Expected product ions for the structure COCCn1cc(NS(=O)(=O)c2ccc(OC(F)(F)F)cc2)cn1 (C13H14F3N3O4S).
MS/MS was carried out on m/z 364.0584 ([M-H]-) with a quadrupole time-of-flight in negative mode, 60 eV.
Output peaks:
84.991	100	CF3O-
161.022	39	C7H4F3O-
177.017	3
224.984	17	C7H4F3O3S-
CCS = 177.7
